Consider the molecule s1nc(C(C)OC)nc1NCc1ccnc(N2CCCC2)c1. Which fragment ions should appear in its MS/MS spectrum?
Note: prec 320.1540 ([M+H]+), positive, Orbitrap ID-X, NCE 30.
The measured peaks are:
strong (>30%): 288.1279 [C14H18N5S+]
medium (5-30%): 160.0996 [C10H12N2+] 161.1073 [C10H13N2+] 162.1152 [C10H14N2+] 320.1540 [C15H22N5OS+]
weak (<5%): 159.0916 [C10H11N2+] 193.0794 201.1136 203.1292 233.0855 [C11H13N4S+]
